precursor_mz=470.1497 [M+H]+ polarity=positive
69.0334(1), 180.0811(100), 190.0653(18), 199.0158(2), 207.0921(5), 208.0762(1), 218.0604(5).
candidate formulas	C22H20F5N3O3 (-0.1 ppm), C16H26Cl2FN7O4 (+3.6 ppm), C15H26ClFN7O5P (+4.0 ppm); 148 CHNOPSFCl formulas within 5 ppm
formula	C22H20F5N3O3
precursor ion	C22H21F5N3O3+
class	Dibenzazepines
smiles	CC(C)(C(=O)NCC(F)(F)C(F)(F)F)C(=O)NC1C(=O)Nc2ccccc2-c2ccccc21
instrument	Orbitrap ID-X
collision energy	NCE 60%
